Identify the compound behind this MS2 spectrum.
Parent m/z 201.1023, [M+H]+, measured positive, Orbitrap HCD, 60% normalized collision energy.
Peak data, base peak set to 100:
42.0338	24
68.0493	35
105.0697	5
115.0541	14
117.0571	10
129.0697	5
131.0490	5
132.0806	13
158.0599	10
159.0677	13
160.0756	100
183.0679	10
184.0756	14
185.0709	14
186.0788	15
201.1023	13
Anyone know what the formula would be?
C12H12N2O
Putative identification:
harmalol
Assigned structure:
CC1=NCCc2c1[nH]c1cc(O)ccc21
Which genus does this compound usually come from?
Peganum
